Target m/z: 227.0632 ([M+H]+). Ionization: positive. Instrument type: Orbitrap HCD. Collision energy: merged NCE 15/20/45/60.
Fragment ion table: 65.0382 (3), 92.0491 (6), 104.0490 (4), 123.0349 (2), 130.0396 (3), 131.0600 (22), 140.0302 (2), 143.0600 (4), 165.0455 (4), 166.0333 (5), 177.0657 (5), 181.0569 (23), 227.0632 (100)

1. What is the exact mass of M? 226.0554
2. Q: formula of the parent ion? C10H9F2N2O2+
3. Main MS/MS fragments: 181.0569 C9H7F2N2+, 166.0333 C8H4F2N2+, 131.0600 C8H7N2+
4. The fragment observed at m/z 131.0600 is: C8H7N2+
5. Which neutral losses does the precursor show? CH2O2 (formic acid (or H2O + CO)) to 181.0569
6. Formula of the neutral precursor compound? C10H8F2N2O2
7. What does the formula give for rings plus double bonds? 7
8. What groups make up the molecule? carboxylic acid, benzene ring, imidazole
9. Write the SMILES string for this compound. Cn1c(C(F)(F)C(=O)O)nc2ccccc21
